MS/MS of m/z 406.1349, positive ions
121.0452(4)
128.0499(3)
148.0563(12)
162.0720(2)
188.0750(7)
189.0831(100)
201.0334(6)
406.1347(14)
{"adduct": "[M+H]+", "candidate_formulas": "C18H20FN5O3S (+1.3 ppm), C13H27Cl2FN5O2P (+3.2 ppm), C18H23ClF3N3S (+5.7 ppm), C12H25ClFN5O5S (+6.7 ppm); 150 CHNOPSFCl formulas within 10 ppm", "formula": "C18H20FN5O3S", "fragments": "189.0831 C11H10FN2+", "rdbe": "11", "smiles": "CNS(=O)(=O)c1cc(C(=O)NC(c2cccc(F)c2)c2nccn2C)n(C)c1", "instrument": "Bruker timsTOF Pro 2", "collision_energy": "stepped 20/40/60 eV", "ccs": "203.0"}
